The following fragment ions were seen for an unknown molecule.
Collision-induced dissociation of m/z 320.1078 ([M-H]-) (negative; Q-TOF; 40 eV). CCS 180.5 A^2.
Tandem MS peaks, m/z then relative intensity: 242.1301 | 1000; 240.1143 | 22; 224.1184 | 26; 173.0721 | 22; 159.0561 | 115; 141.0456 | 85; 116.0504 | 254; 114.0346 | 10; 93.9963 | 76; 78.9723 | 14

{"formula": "C15H19N3O3S", "smiles": "CS(=O)(=O)N1CCCC1CNC(=O)c1cccc2cc[nH]c12", "name": "N-{[(2R)-1-methanesulfonylpyrrolidin-2-yl]methyl}-1H-indole-7-carboxamide"}
